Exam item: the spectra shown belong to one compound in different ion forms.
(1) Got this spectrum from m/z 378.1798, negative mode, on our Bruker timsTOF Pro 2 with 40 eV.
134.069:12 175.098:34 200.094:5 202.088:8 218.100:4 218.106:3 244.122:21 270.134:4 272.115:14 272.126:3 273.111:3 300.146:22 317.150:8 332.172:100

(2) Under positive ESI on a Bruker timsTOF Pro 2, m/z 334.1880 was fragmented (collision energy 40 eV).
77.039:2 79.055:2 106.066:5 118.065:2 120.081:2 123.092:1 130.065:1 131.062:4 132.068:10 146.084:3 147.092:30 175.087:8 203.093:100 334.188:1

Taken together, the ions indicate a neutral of 333.1816 from 378.1798 as [M+HCOO]-, 333.1807 from 334.1880 as [M+H]+.
{"formula": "C16H23N5O3", "fragments": "from the [M+HCOO]- precursor, 332.172 C16H22N5O3-, 300.146 C15H18N5O2-, 272.115 C13H14N5O2-, 244.122 C12H14N5O-, 175.098 C9H11N4-", "smiles": "c1(C)c(-c2cc(C(=O)NC3COCCC3OC)[nH]n2)c(C)nn1C", "name": "rac-N-[(3R,4R)-4-methoxyoxan-3-yl]-1',3',5'-trimethyl-1H,1'H-[3,4'-bipyrazole]-5-carboxamide"}
